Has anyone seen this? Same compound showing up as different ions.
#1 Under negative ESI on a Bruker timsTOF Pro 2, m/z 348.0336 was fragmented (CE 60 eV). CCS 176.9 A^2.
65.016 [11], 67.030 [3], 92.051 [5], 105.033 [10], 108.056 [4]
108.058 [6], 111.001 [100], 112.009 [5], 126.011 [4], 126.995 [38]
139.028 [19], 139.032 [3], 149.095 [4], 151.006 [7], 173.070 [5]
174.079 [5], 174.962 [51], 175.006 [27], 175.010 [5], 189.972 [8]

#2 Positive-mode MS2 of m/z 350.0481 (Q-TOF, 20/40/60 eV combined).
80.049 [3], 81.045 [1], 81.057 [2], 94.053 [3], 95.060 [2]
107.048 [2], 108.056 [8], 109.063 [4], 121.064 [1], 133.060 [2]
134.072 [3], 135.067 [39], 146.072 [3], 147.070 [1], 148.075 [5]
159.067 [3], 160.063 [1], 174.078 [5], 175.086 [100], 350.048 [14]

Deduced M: 349.0409 from 348.0336 as [M-H]-, 349.0408 from 350.0481 as [M+H]+.
Predicted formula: C14H12ClN5O2S
Key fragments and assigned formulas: from the [M-H]- precursor, 189.972 C6H5ClNO2S-; 174.962 C6H4ClO2S-; 174.079 C8H8N5-; 112.009 C6H5Cl-; 111.001 C6H4Cl-
Proposed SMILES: Cc1ccc(-n2nccc2NS(=O)(=O)c2cccc(Cl)c2)nn1
